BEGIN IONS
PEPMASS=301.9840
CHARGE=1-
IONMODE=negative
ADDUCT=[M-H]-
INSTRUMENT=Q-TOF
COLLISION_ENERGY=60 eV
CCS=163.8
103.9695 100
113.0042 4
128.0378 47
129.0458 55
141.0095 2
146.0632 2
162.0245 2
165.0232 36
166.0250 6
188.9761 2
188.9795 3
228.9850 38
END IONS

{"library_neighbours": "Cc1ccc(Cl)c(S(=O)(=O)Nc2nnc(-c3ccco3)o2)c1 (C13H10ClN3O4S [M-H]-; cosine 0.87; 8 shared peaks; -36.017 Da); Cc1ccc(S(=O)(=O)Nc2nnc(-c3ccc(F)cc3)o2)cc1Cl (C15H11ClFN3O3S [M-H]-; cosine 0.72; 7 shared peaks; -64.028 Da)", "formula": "C10H10ClN3O2S2", "smiles": "Cc1ccc(S(=O)(=O)Nc2nnc(C)s2)c(Cl)c1", "name": "2-chloro-4-methyl-N-(5-methyl-1,3,4-thiadiazol-2-yl)benzene-1-sulfonamide"}
